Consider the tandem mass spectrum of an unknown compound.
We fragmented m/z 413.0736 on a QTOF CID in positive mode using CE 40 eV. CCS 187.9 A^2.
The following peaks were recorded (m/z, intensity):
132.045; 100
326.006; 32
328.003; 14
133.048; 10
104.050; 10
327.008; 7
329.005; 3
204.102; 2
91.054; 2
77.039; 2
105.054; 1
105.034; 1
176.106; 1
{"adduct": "[M+H]+", "neutral_mass": "412.0660", "precursor_ion": "C18H19ClFN2O4S+", "fragments": "326.006 C14H10ClFNO3S+; 132.045 C8H6NO+; 104.050 C7H6N+", "neutral_losses": "C4H9NO (morpholine) to 326.006", "formula": "C18H18ClFN2O4S", "rdbe": "10", "groups": "amide, sulfonamide, benzene ring, morpholine, aryl fluoride, aryl chloride", "smiles": "O=C(c1ccc(CNS(=O)(=O)c2ccc(F)c(Cl)c2)cc1)N1CCOCC1"}
